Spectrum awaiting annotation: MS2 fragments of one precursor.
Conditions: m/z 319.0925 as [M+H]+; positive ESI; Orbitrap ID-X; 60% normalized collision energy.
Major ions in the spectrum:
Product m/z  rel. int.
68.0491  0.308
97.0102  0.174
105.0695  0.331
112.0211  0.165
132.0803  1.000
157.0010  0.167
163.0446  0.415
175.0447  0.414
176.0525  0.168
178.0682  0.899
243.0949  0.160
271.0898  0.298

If [M+H]+ is correct, the neutral compound is 319.0925 - 1.0073 = 318.0852 Da.
Only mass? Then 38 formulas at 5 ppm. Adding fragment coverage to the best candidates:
C13H16F2N2O3S +0.8 ppm, 96%
C16H18N2OS2 -2.6 ppm, 100%
C7H17F2N6O2PS +4.0 ppm, 96%
C16H15FN2O2S +4.4 ppm, 96%
On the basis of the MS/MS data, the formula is C16H18N2OS2 (-2.6 ppm; 9 rings and double bonds).
Peak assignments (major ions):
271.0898 C15H15N2OS+, loss of methanethiol (CH4S)
243.0949 C14H15N2S+, loss of C2H4OS
105.0695 C8H9+, loss of C8H10N2OS2
The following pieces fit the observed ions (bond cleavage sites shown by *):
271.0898 *c1nc2c(c(=O)n1-c1cc(C)cc(C)c1)SC(C)C2
105.0695 *c1cc(C)cc(C)c1
Correct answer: c1(C)cc(C)cc(-n2c(SC)nc3c(c2=O)SC(C)C3)c1 with formula C16H18N2OS2
